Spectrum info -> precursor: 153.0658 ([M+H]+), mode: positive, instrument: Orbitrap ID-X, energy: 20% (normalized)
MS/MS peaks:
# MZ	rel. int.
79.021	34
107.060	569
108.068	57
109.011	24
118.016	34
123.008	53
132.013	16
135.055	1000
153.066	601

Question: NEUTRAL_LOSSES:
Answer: H2O (water) to 135.055, CH2O2 (formic acid (or H2O + CO)) to 107.060
Question: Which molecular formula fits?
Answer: C7H8N2O2
Question: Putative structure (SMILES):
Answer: O=C(O)CCc1cnccn1
Question: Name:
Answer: 3-(Pyrazin-2-yl)propanoic acid
